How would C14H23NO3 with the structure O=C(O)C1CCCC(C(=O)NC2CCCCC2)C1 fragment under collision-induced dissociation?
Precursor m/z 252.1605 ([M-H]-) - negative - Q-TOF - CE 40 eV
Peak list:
intermediate (5-30%)	126.092 [C7H12NO-] / 206.155 [C13H20NO-] / 140.108 [C8H14NO-] / 252.160 [C14H22NO3-]
dominant (30-100%)	208.170 [C13H22NO-]
Collision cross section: 184.7
